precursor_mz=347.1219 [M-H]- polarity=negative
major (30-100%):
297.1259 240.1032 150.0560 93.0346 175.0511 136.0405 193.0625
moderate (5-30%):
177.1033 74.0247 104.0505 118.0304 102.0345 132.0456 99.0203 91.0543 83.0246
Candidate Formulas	C18H18F2N2O3 (+1.8 ppm), C12H20F4N2O5 (-4.8 ppm), C12H19F2N6O2P (+4.8 ppm), C11H15F3N8O2 (+6.2 ppm); 85 CHNOPSFCl formulas within 10 ppm
Formula	C18H18F2N2O3
Rdbe	10
Smiles	O=C(CNC(=O)c1ccccc1OC(F)F)NCCc1ccccc1
Instrument	Bruker timsTOF Pro 2
Collision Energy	40 eV
Ccs	179.2
